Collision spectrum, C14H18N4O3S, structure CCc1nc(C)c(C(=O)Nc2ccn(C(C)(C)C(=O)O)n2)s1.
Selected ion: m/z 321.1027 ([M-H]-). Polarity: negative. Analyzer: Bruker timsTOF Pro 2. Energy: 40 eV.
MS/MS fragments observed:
data <- data.frame(mass_to_charge = c(70.9950, 107.0597, 108.0194, 126.0374, 169.0439, 180.0234, 194.0389, 235.0656),
  RelativeIntensity = c(18.3, 4.0, 100.0, 20.9, 6.1, 5.7, 23.4, 4.8),
  assignment = c(NA, "C6H7N2-", "C4H2N3O-", "C6H8NS-", "C7H9N2OS-", NA, NA, "C10H11N4OS-"))
CCS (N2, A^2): 194.1
